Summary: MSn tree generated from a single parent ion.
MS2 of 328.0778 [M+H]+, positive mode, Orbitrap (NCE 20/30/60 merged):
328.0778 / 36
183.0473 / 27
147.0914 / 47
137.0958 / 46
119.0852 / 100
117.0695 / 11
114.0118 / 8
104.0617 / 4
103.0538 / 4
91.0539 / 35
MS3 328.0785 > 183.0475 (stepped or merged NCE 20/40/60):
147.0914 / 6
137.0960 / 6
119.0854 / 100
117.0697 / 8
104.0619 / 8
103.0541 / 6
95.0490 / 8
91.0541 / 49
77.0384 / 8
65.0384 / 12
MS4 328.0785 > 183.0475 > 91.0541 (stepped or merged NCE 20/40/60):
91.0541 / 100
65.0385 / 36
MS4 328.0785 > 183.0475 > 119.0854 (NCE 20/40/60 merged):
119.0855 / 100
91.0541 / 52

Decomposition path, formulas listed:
C13H18N3O3S2+ -(C4H7N3OS)-> C9H11O2S+ -(O2S)-> C9H11+
formula	C13H17N3O3S2
smiles	COCc1nnc(NS(=O)(=O)c2c(C)cc(C)cc2C)s1
